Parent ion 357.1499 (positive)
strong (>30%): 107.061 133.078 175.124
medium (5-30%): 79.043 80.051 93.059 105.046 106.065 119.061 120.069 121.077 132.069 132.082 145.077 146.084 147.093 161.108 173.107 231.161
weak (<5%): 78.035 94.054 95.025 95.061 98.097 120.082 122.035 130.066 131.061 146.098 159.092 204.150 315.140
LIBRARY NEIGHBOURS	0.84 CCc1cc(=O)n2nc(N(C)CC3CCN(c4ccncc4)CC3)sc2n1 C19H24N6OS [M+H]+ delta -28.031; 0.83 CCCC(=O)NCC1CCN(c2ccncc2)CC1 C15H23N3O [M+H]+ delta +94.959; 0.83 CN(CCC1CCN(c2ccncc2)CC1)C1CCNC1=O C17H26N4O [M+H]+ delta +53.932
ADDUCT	[M+H]+
FORMULA	C17H20N6OS
FRAGMENTS	175.124 C11H15N2+; 161.108 C10H13N2+; 147.093 C9H11N2+; 107.061 C6H7N2+; 79.043 C5H5N+
GROUPS	pyridine; piperidine
SMILES	CN(CC1CCN(c2ccncc2)CC1)c1nnc(-c2ccon2)s1
NAME	N-methyl-5-(1,2-oxazol-3-yl)-N-{[1-(pyridin-4-yl)piperidin-4-yl]methyl}-1,3,4-thiadiazol-2-amine
INSTRUMENT	Bruker timsTOF Pro 2
COLLISION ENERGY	60 eV
CCS	175.5
